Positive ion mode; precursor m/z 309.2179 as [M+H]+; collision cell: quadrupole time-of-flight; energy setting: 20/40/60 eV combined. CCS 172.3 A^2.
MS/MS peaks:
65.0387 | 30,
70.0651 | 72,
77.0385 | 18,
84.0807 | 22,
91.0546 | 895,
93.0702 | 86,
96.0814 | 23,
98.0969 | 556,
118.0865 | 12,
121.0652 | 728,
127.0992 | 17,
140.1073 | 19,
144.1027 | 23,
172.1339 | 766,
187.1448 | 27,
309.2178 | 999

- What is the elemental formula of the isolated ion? C17H29N2O3+
- Which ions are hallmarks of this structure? 91.0546 = benzyl/tropylium, 84.0807 = tetrahydropyridinium (piperidine type)
- Empirical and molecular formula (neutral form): C17H28N2O3
- What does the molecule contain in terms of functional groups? alcohol; methoxy; secondary amine; tertiary amine; benzene ring; piperidine
- Structure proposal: COCC(O)CN1CCC(NCc2ccccc2OC)CC1
